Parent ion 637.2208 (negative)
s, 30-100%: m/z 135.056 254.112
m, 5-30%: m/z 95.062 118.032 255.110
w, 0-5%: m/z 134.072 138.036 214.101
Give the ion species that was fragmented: [2M-H]-. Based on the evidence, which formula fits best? C13H16F3N3O3. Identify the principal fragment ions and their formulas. 135.056 C7H7N2O-. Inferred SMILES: Cc1cc(C)n(CC(=O)N2CCC(C(=O)O)(C(F)(F)F)C2)n1. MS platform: Bruker timsTOF Pro 2. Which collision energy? 60 eV. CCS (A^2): 233.9.
